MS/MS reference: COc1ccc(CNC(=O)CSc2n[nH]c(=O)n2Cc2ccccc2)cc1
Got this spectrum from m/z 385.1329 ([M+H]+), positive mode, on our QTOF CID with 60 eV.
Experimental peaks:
strong (>30%): 91.0553 121.0656
medium (5-30%): 77.0398 78.0471
weak (<5%): 106.0422
CCS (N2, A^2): 197.1
